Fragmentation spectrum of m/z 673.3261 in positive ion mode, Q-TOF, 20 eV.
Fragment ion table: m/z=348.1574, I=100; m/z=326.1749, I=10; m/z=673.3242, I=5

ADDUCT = [2M+Na]+
FORMULA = C20H23NO3
